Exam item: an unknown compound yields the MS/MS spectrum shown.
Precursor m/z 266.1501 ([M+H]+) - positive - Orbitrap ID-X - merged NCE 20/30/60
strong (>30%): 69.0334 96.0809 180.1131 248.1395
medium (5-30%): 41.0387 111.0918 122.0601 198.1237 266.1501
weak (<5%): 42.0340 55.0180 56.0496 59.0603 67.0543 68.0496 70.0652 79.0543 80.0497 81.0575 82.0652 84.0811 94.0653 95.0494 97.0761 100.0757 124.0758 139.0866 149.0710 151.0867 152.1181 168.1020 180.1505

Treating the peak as [M+H]+ leaves a neutral of 266.1501 - 1.0073 = 265.1428 Da.
5 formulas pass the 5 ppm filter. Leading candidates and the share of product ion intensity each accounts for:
C13H19N3O3 +0.7 ppm, 100%
C11H21F2N3S +1.5 ppm, 35%
C10H20FN3O4 -3.6 ppm, 44%
C8H20ClN7O +3.9 ppm, 44%
C7H20N7O2P +4.6 ppm, 47%
C13H19N3O3 explains the most fragment signal, so it is taken as the formula (+0.7 ppm, 6 rings plus double bonds).
Diagnostic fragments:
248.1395 C13H18N3O2+, loss of water (H2O)
198.1237 C9H16N3O2+, loss of C4H4O
180.1131 C9H14N3O+, loss of C4H6O2
122.0601 C7H8NO+, loss of C6H12N2O2
111.0918 C6H11N2+, loss of C7H9NO3
96.0809 C6H10N+, loss of C7H10N2O3
69.0334 C4H5O+, loss of C9H15N3O2
Formula C13H19N3O3 - structure Cc1noc(CC2(O)CCCN(C(=O)C3CC3)C2)n1.
